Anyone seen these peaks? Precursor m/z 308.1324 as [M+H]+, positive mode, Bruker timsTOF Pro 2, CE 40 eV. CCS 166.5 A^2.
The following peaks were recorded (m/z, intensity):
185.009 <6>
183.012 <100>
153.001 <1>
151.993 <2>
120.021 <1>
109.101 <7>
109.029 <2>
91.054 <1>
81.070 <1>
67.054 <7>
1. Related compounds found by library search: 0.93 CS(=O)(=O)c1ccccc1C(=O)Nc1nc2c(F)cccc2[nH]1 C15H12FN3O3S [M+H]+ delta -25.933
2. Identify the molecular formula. C16H21NO3S
3. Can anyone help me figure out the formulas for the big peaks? 183.012 C8H7O3S+; 109.101 C8H13+; 67.054 C5H7+
4. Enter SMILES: CS(=O)(=O)c1ccccc1C(=O)NCCC1=CCCCC1
